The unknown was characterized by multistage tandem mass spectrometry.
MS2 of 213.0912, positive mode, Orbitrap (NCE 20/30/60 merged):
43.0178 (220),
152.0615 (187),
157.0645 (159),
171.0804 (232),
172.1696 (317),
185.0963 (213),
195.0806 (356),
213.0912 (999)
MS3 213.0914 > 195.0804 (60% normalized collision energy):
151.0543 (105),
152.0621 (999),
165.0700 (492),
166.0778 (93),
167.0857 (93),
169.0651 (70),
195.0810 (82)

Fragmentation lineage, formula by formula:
C14H13O2+ -(H2O)-> C14H11O+
- How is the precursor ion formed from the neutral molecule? [M+H-2H2O]+
- Assigned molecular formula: C14H16O4
- Chemical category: 2-benzopyrans
- Structure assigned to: 3-(4-Oxopentyl)-8-hydroxy-3,4-dihydro-1H-2-benzopyran-1-one
- Annotated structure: CC(=O)CCCC1Cc2cccc(O)c2C(=O)O1
